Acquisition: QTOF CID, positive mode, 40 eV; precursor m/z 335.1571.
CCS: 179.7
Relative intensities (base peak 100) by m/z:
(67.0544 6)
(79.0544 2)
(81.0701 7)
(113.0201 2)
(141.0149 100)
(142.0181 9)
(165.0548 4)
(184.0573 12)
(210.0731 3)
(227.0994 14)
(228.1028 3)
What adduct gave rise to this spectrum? [M+H]+
Calc. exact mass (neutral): 334.1493
Annotated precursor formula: C18H21F2N2O2+
Can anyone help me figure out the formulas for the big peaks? 227.0994 C11H13F2N2O+, 184.0573 C9H8F2NO+, 141.0149 C7H3F2O+
Which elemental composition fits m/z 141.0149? C7H3F2O+
Which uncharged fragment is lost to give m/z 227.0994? C7H8O
Formula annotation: C18H20F2N2O2
How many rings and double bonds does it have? 9
What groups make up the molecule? amide, benzene ring, piperazine, aryl fluoride
Structure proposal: O=C(CC1C=CCC1)N1CCN(C(=O)c2ccc(F)cc2F)CC1
What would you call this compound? 2-(cyclopent-2-en-1-yl)-1-[4-(2,4-difluorobenzoyl)piperazin-1-yl]ethan-1-one
